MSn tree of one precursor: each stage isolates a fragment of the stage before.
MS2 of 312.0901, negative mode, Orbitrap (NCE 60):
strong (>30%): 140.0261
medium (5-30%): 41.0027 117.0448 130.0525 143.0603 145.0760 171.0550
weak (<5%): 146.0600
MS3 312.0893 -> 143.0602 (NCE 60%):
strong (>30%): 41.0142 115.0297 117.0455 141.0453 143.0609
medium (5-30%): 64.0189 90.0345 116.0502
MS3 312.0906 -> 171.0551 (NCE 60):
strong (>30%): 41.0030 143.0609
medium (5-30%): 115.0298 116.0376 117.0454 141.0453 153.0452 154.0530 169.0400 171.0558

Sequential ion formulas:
C17H15ClN3O- -(C7H8ClN)-> C10H7N2O-
Adduct: [M-H]-
Formula: C17H16ClN3O
Smiles: c1(Cl)cc(NC(=O)CCc2ccc3nc[nH]c3c2)ccc1C
Name: 3-(1H-1,3-BENZODIAZOL-5-YL)-N-(3-CHLORO-4-METHYLPHENYL)PROPANAMIDE
